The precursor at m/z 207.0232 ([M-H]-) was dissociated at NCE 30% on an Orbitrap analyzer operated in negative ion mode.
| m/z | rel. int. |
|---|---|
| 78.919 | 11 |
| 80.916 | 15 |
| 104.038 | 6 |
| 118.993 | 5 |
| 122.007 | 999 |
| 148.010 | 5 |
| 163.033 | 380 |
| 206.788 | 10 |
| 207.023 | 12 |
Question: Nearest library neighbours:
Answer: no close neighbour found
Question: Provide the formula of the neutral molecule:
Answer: C9H8N2O2S
Question: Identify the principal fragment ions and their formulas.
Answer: 163.033 C8H7N2S-
